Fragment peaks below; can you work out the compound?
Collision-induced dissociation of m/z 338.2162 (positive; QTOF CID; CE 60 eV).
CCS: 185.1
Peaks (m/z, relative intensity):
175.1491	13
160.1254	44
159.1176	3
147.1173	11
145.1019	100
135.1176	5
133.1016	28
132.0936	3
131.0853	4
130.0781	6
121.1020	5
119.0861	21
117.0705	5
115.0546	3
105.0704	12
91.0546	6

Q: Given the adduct [M+H]+, what is the neutral mass? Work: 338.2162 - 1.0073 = 337.2089 Da.
16 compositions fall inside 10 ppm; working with C19H31NO2S (+4.1 ppm; RDBE 5).
Going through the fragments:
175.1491 C13H19+, loss of C6H13NO2S
160.1254 C12H16+, loss of C7H16NO2S
147.1173 C11H15+, loss of C8H17NO2S
145.1019 C11H13+, loss of C8H19NO2S
130.0781 C10H10+, loss of C9H22NO2S
119.0861 C9H11+, loss of C10H21NO2S
105.0704 C8H9+, loss of C11H23NO2S
Top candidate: 4-[(4-tert-butyl-2,6-dimethylphenyl)methyl]-5-methyl-1lambda6,4-thiazepane-1,1-dione, C19H31NO2S, SMILES Cc1cc(C(C)(C)C)cc(C)c1CN1CCS(=O)(=O)CCC1C
FYI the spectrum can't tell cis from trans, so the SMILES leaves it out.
